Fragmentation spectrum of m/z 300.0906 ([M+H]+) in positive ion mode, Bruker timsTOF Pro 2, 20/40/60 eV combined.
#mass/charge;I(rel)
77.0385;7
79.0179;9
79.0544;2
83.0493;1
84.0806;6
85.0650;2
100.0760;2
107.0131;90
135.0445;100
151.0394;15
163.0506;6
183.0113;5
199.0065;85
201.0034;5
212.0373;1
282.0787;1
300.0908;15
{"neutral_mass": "299.0827", "formula": "C13H17NO5S", "fragments": "199.0065 C8H7O4S+, 183.0113 C8H7O3S+, 135.0445 C8H7O2+, 107.0131 C6H3O2+, 84.0806 C5H10N+, 79.0179 C5H3O+, 77.0385 C6H5+", "diagnostic_ions": "77.0385 = phenyl", "rdbe": "6", "smiles": "O=S(=O)(NCC1CCOC1)c1ccc2c(c1)OCCO2"}
